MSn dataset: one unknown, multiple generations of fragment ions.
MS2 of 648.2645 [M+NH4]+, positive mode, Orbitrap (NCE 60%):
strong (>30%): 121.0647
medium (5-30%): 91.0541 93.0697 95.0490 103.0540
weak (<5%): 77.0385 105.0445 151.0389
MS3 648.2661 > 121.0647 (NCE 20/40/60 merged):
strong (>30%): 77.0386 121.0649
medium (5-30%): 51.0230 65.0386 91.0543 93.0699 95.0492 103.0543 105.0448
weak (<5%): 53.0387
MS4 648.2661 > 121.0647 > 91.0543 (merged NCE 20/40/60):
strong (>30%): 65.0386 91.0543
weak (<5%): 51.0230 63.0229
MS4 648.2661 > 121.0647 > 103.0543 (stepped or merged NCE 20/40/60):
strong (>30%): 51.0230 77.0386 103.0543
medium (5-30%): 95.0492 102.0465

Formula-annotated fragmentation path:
C32H42NO13+ -(C24H33NO12)-> C8H9O+ -(CH2O)-> C7H7+
C32H42NO13+ -(C24H33NO12)-> C8H9O+ -(H2O)-> C8H7+
- What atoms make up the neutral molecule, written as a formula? C32H38O13
- Compound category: Terpene glycosides
- Give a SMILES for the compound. CC=C1C(OC2OC(CO)C(O)C(O)C2O)OC=C(C(=O)OCCc2ccc(O)cc2)C1CC(=O)OCCc1ccc(O)cc1
